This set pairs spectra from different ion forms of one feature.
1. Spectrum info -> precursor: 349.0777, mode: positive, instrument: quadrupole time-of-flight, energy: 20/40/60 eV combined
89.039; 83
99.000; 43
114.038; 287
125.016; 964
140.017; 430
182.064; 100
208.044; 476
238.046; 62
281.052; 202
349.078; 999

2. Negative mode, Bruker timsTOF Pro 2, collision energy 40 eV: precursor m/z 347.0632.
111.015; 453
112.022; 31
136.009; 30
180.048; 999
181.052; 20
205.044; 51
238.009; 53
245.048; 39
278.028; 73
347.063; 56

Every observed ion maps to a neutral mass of 348.0704 from 349.0777 as [M+H]+, 348.0705 from 347.0632 as [M-H]-.
Question: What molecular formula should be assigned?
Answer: C17H17ClN2O2S
Question: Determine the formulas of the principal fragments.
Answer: from the [M-H]- precursor, 278.028 C16H8NO2S-; 205.044 C10H9N2OS-; 180.048 C9H10NOS-; 111.015 C5H5NS-
Question: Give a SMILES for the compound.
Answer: c1(NC(=O)C2CC2)cc(C)c(C(=O)NCc2ccccc2Cl)s1
